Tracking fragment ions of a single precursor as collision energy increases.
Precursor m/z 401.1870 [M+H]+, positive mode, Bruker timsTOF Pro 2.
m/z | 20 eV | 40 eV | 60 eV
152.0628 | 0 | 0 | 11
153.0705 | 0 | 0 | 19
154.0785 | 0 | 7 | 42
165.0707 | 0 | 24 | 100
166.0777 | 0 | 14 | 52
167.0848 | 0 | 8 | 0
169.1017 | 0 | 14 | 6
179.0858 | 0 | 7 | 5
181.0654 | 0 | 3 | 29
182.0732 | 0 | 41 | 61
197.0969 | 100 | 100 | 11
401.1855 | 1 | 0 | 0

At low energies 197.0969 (C14H13O+) dominates the spectrum; 165.0707 (C13H9+) does so at high energies.
1. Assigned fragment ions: 197.0969 C14H13O+, 182.0732 C13H10O+, 181.0654 C13H9O+, 169.1017 C13H13+, 166.0777 C13H10+, 165.0707 C13H9+, 154.0785 C12H10+, 153.0705 C12H9+
2. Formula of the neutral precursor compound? C25H24N2O3
3. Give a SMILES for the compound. N1(C)C(=O)CCc2cc(C(=O)NC(c3ccccc3)c3cccc(OC)c3)ccc21
